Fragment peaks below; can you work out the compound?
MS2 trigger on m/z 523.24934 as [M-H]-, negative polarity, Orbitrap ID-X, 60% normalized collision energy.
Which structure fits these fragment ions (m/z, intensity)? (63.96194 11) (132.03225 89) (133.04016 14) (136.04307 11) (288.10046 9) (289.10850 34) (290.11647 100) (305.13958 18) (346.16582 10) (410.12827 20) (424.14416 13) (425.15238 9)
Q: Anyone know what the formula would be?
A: C27H36N6O3S
Q: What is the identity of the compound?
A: Fedratinib
Q: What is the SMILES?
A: Cc1cnc(Nc2ccc(OCCN3CCCC3)cc2)nc1Nc1cccc(S(=O)(=O)NC(C)(C)C)c1
